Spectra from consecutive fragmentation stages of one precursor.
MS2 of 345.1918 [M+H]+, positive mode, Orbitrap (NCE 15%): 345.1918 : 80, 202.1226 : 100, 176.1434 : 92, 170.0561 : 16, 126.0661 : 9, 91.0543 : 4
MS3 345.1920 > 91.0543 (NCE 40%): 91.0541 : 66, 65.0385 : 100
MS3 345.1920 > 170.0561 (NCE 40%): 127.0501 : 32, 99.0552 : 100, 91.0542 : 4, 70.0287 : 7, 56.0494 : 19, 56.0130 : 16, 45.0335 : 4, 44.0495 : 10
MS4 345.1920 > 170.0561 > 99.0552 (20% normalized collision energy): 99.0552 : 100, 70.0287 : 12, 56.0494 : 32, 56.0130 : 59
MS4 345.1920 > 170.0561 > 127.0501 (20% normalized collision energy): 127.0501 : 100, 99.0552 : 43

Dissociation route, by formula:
C18H25N4O3+ -(C11H18N4O3)-> C7H7+
C18H25N4O3+ -(C12H17N)-> C6H8N3O3+ -(C2HNO2)-> C4H7N2O+
C18H25N4O3+ -(C12H17N)-> C6H8N3O3+ -(CHNO)-> C5H7N2O2+
{"formula": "C18H24N4O3", "smiles": "O=C(NCCN1C(=O)CNC1=O)N1CCC(Cc2ccccc2)CC1"}
